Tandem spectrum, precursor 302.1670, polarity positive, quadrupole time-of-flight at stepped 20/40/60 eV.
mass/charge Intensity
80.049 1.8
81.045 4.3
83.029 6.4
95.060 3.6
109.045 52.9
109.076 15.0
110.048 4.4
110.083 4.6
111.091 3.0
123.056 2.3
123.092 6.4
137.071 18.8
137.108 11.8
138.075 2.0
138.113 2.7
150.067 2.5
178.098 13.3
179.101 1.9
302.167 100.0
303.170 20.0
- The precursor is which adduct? [M+H]+
- Monoisotopic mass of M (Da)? 301.1590
- Precursor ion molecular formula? C17H21FN3O+
- MS2 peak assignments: 178.098 C9H12N3O+, 137.071 C7H9N2O+, 109.076 C6H9N2+, 109.045 C7H6F+, 95.060 C5H7N2+, 81.045 C4H5N2+
- What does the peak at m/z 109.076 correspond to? C6H9N2+
- To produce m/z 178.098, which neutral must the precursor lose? C8H9F
- Indicative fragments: 109.045 = fluorobenzyl
- Anyone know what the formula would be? C17H20FN3O
- Note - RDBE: 9
- Structural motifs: amide, benzene ring, pyrazole, aryl fluoride
- What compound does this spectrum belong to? N-cyclopropyl-3-ethyl-N-[(3-fluorophenyl)methyl]-1-methyl-1H-pyrazole-5-carboxamide
- What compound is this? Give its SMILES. CCc1cc(C(=O)N(Cc2cccc(F)c2)C2CC2)n(C)n1
